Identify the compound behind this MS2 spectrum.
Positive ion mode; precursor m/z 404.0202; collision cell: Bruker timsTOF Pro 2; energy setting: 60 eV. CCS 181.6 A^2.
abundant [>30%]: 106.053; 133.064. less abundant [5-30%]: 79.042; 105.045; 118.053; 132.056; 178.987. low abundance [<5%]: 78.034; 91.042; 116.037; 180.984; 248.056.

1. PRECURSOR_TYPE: [M+H]+
2. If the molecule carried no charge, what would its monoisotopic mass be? 403.0118
3. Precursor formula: C14H10ClF3N5O2S+
4. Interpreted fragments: 178.987 C7H3ClF3+
5. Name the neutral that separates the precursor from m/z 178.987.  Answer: C7H7N5O2S
6. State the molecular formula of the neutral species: C14H9ClF3N5O2S
7. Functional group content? aniline nitrogen, sulfonamide, benzene ring, trifluoromethyl, aryl chloride
8. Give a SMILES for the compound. O=S(=O)(Nc1ccccc1-n1cnnn1)c1cc(C(F)(F)F)ccc1Cl
